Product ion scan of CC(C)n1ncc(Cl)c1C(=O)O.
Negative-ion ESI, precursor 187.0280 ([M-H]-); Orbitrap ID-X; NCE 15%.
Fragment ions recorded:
100.9907  1.000 C3H2ClN2- | 116.0267  0.057 | 143.0375  0.703 C6H8ClN2- | 187.0271  0.041 C7H8ClN2O2-
